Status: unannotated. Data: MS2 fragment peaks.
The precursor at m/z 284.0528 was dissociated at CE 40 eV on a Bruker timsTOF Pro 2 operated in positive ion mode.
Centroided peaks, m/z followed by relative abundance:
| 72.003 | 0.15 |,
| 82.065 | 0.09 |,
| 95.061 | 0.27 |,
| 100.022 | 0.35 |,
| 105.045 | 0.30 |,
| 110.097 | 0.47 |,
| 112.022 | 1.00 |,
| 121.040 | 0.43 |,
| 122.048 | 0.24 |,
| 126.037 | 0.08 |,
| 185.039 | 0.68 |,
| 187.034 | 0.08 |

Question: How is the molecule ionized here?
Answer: [M+H]+
Question: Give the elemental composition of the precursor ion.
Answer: C11H14N3O2S2+
Question: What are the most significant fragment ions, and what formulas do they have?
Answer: 185.039 C7H9N2O2S+, 112.022 C5H6NS+, 105.045 C6H5N2+, 100.022 C4H6NS+, 95.061 C5H7N2+
Question: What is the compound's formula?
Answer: C11H13N3O2S2
Question: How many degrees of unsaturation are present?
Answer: 7
Question: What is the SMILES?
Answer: Cc1csc(CNc2ccc(S(C)(=O)=O)nc2)n1
